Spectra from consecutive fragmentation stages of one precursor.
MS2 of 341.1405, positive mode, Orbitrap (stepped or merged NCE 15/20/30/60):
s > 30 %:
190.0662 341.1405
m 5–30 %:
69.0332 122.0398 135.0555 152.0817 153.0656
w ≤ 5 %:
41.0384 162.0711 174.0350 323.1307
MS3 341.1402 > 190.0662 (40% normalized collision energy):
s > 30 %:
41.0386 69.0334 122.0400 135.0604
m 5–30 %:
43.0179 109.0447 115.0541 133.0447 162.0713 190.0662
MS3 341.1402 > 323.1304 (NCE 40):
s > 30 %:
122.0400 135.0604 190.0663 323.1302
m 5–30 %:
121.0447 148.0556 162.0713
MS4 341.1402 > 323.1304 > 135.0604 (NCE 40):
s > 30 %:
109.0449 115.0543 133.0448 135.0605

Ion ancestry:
C18H18FN4O2+ -(C7H9N3O)-> C11H9FNO+
C18H18FN4O2+ -(H2O)-> C18H16FN4O+
1. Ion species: [M+H]+
2. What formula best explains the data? C18H17FN4O2
3. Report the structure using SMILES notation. O=C(NCCc1coc(-c2ccc(F)cc2)n1)c1n[nH]c2c1CCC2
